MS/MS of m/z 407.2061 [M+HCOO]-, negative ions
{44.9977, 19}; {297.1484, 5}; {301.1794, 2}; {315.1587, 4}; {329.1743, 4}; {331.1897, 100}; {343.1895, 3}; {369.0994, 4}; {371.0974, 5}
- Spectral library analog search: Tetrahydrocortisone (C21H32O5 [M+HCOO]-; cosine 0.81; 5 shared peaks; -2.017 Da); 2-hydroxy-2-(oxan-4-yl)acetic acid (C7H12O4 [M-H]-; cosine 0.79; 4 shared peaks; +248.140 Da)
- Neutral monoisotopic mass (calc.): 362.2093
- Neutral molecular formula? C21H30O5
- Product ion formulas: 343.1895 C21H27O4-; 331.1897 C20H27O4-; 329.1743 C20H25O4-; 315.1587 C19H23O4-; 297.1484 C19H21O3-
- How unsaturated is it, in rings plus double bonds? 7
- NP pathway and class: Terpenoids; Steroids
- Which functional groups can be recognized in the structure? ketone; alcohol; steroid-type tetracycle
- Molecule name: hydrocortisone
- Candidate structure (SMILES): C1CC2(C)C(=CC1=O)CCC1C2C(O)CC2(C)C1CCC2(O)C(=O)CO
- Occurrence, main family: Hominidae
- Instrument: Orbitrap ID-X
- Collision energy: NCE 30%
